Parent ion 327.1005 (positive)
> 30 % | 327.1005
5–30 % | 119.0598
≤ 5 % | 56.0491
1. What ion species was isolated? [M+H]+
2. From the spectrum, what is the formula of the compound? C17H15ClN4O
3. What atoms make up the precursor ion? C17H16ClN4O+
4. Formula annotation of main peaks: 119.0598 C7H7N2+, 56.0491 C3H6N+
5. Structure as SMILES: c12ccccc1ncn2C1CN(C(=O)Nc2cccc(Cl)c2)C1
6. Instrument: Orbitrap ID-X
7. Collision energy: NCE 15
